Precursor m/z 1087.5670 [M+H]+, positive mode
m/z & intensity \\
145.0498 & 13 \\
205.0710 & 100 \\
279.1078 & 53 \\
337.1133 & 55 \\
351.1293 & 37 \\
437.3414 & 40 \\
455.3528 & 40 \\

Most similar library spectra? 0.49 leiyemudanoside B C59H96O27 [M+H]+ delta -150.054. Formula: C54H86O22. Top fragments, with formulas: 455.3528 C30H47O3+; 437.3414 C30H45O2+; 337.1133 C13H21O10+; 279.1078 C11H19O8+; 205.0710 C8H13O6+. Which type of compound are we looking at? Lipids and lipid-like molecules > Prenol lipids > Terpene glycosides. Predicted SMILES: CC(=O)OC1C(O)COC(OC2C(C)OC(OC3C(OC4C(OC5CCC6(C)C(CCC7(C)C6CC=C6C8CC(C)(C)CCC8(C(=O)O)CCC67C)C5(C)CO)OC(CO)C(O)C4O)OCC(O)C3O)C(O)C2O)C1O. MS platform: Orbitrap ID-X. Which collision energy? NCE 15.
